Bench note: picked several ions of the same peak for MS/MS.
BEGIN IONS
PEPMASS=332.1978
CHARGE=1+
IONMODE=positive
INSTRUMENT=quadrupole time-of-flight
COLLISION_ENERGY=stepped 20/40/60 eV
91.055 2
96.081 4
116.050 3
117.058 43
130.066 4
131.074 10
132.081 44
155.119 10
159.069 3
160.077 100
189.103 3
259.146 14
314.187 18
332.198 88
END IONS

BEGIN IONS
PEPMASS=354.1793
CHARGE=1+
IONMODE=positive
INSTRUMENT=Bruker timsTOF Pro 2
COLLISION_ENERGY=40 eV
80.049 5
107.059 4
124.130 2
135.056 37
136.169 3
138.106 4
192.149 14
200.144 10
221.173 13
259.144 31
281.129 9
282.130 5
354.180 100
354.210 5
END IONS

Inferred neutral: 331.1905 from 332.1978 as [M+H]+; 331.1901 from 354.1793 as [M+Na]+
Which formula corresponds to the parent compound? C18H25N3O3. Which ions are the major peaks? from the [M+H]+ precursor, 314.187 C18H24N3O2+, 259.146 C15H19N2O2+, 160.077 C10H10NO+, 132.081 C9H10N+, 117.058 C8H7N+. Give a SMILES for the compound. CNC(=O)CC1(O)CCCN(C(=O)c2ccc(C)nc2C2CC2)C1.
